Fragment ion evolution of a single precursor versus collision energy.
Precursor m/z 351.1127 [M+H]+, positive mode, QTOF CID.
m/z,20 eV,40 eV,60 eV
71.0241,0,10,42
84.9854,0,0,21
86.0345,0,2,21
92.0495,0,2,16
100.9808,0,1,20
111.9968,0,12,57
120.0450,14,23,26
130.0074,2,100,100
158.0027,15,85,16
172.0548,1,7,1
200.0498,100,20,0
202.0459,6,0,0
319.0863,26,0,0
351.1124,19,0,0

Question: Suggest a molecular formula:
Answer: C15H18N4O4S
Question: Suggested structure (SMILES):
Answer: CCCn1c(O)nnc1SCC(=O)Nc1ccc(C(=O)OC)cc1
Question: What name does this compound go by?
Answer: methyl 4-{2-[(5-hydroxy-4-propyl-4H-1,2,4-triazol-3-yl)sulfanyl]acetamido}benzoate
